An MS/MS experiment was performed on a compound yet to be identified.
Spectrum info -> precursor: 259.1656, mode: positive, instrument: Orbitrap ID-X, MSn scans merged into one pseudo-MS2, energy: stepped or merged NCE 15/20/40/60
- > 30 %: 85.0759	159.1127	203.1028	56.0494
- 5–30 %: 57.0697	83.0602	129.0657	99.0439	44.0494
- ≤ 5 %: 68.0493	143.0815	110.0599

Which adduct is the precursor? [M+H]+. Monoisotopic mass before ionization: 258.1580. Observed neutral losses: C4H8 (butene) to 203.1028; C5H8O2 (a Boc group, as isobutene + CO2) to 159.1127. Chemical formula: C12H22N2O4. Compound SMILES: COC(=O)CC1CN(C(=O)OC(C)(C)C)CCN1.
